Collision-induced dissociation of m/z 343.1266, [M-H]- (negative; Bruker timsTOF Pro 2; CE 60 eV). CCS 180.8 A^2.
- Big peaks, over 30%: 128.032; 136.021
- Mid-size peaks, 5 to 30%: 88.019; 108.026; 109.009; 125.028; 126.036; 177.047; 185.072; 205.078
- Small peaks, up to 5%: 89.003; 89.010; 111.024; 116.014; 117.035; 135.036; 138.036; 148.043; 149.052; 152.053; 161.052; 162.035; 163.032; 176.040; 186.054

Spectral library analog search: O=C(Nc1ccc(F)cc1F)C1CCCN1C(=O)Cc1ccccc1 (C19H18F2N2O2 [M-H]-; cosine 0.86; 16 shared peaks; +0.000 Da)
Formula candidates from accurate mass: C13H26ClFN2O3S (+0.6 ppm), C19H18F2N2O2 (+0.7 ppm), C14H24F3O4P (-7.4 ppm); 70 CHNOPSFCl formulas within 10 ppm
Empirical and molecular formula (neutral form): C19H18F2N2O2
What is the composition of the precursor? C19H17F2N2O2-
Q: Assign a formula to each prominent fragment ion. 205.078 C11H10FN2O-, 185.072 C11H9N2O-, 136.021 C7H3FNO-, 128.032 C6H4F2N-, 108.026 C6H3FN-
Name: N-(2,5-difluorophenyl)-1-(2-phenylacetyl)pyrrolidine-2-carboxamide
Candidate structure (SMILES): O=C(Nc1cc(F)ccc1F)C1CCCN1C(=O)Cc1ccccc1
